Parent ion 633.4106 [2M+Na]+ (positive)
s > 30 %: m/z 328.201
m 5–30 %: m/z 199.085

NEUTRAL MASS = 305.2103
FORMULA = C17H27N3O2
GROUPS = urea, pyridine, morpholine
SMILES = CCCC1CN(C(=O)NC(c2ccccn2)C(C)C)CCO1
NAME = N-[2-methyl-1-(pyridin-2-yl)propyl]-2-propylmorpholine-4-carboxamide
INSTRUMENT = Bruker timsTOF Pro 2
COLLISION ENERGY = 60 eV
CCS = 261.6
